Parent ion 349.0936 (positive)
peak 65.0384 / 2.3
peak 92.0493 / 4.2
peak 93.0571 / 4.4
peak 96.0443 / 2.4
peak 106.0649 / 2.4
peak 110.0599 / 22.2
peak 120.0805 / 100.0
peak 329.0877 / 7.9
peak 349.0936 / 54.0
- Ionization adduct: [M+H]+
- Anyone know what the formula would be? C13H15F3N4O2S
- Precursor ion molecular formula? C13H16F3N4O2S+
- Peak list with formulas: 329.0877 C13H15F2N4O2S+; 120.0805 C8H10N+; 92.0493 C6H6N+
- Neutral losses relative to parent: FH (hydrogen fluoride) to 329.0877
- 2D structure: Cn1nc(C(F)(F)F)cc1S(=O)(=O)NCCCc1ccccn1
- Which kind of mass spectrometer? Orbitrap ID-X
- Energy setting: stepped or merged NCE 20/45/60
